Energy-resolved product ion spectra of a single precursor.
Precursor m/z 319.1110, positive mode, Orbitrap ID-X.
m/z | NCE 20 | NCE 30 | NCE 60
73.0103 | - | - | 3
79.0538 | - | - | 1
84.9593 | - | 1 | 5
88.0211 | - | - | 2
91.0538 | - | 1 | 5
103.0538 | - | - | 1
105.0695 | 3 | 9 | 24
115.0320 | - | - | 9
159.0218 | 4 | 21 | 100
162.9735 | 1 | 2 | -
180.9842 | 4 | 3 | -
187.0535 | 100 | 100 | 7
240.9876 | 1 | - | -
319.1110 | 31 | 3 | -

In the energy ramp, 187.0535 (C7H11N2O2S+) starts as the base peak and 159.0218 (C5H7N2O2S+) ends as it.
{"adduct": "[M+H]+", "fragments": "187.0535 C7H11N2O2S+; 159.0218 C5H7N2O2S+; 105.0695 C8H9+", "formula": "C16H18N2O3S", "name": "ethyl 4-methyl-2-[(3-phenylpropanoyl)amino]-1,3-thiazole-5-carboxylate", "smiles": "CCOC(=O)c1sc(NC(=O)CCc2ccccc2)nc1C"}
